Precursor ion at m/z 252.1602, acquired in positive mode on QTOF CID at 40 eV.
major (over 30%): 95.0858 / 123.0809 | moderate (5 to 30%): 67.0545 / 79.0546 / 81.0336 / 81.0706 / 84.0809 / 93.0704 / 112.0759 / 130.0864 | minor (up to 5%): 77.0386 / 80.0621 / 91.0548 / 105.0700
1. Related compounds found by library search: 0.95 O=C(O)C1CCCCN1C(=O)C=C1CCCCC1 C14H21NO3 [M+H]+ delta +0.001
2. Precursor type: [M+H]+
3. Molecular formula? C14H21NO3
4. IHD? 5
5. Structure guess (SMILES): O=C(O)C1CCCN(C(=O)C=C2CCCCC2)C1
